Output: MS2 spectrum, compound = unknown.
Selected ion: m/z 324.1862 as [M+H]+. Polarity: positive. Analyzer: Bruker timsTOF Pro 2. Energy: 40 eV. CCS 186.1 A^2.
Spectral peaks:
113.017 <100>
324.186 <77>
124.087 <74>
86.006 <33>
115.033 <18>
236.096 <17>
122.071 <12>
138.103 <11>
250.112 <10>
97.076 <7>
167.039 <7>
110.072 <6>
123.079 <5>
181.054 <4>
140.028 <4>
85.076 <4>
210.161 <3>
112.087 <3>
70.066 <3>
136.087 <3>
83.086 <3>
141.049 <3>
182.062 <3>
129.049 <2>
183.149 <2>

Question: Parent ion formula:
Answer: C15H26N5OS+
Question: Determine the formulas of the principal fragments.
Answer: 250.112 C11H16N5S+; 236.096 C10H14N5S+; 181.054 C7H9N4S+; 167.039 C6H7N4S+; 140.028 C5H6N3S+; 123.079 C8H11O+; 97.076 C5H9N2+; 85.076 C4H9N2+
Question: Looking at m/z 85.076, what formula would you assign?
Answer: C4H9N2+
Question: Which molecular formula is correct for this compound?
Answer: C15H25N5OS
Question: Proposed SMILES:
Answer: c12nc(C)cn1nc(N1CCN(CC(O)C(C)(C)C)CC1)s2
